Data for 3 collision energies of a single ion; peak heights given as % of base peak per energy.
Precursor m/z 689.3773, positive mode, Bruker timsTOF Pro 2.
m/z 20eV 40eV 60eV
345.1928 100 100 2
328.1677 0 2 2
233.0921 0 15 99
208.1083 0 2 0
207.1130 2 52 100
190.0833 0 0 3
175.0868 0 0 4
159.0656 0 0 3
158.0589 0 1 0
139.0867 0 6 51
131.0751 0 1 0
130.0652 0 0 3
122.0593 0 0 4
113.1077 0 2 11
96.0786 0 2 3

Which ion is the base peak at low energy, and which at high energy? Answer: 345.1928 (C18H25N4O3+) and 207.1130 (C11H15N2O2+), respectively.
Which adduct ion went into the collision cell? [2M+H]+
Which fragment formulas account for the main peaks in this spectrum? 345.1928 C18H25N4O3+, 233.0921 C12H13N2O3+, 207.1130 C11H15N2O2+, 139.0867 C7H11N2O+, 113.1077 C6H13N2+
Neutral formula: C18H24N4O3
Putative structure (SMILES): COC(=O)c1ccc(CNC(=O)NCC23CC(CN2)C3)nc1C1CC1
What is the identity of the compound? methyl 6-({[({2-azabicyclo[2.1.1]hexan-1-yl}methyl)carbamoyl]amino}methyl)-2-cyclopropylpyridine-3-carboxylate
